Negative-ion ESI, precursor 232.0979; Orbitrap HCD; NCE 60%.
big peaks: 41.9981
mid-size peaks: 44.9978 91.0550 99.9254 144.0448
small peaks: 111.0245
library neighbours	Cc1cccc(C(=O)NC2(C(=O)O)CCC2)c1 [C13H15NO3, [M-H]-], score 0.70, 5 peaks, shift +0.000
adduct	[M-H]-
neutral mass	233.1052
formula	C13H15NO3
precursor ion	C13H14NO3-
class	Carboxylic acids and derivatives
name	(2R)-3-methyl-2-(1-oxo-2,3-dihydro-1H-isoindol-2-yl)butanoic acid
smiles	CC(C)C(C(=O)O)N1Cc2ccccc2C1=O
reported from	Hericium erinaceus
